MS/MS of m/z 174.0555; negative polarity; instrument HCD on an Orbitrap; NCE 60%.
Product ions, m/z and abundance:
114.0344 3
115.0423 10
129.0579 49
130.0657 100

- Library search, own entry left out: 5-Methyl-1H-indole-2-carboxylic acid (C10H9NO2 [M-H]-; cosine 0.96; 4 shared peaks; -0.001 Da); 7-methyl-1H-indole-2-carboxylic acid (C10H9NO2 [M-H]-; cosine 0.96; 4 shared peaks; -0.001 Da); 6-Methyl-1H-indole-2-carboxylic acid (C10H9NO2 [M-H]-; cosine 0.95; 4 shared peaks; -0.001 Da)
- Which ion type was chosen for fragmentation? [M-H]-
- Determine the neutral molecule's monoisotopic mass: 175.0633
- Formula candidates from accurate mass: C5H10ClN5 (+1.7 ppm), C10H9NO2 (-3.2 ppm), C5H9F4NO (+4.3 ppm)
- Molecular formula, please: C10H9NO2
- Determine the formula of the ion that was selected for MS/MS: C10H8NO2-
- Annotated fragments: 130.0657 C9H8N-; 129.0579 C9H7N-; 115.0423 C8H5N-
- Which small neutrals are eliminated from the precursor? CO2 (carbon dioxide) to 130.0657
- Predicted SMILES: Cc1cccc2[nH]c(C(=O)O)cc12
